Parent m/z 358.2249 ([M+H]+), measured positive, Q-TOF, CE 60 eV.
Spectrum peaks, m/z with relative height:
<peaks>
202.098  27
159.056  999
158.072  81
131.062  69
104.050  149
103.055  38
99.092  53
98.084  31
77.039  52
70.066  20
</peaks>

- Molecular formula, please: C19H27N5O2
- Groups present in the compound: amide; tertiary amine; benzene ring; piperazine; pyrazole
- Which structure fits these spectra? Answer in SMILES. CCN(CC)C(=O)CN1CCN(C(=O)c2n[nH]c3ccc(C)cc23)CC1
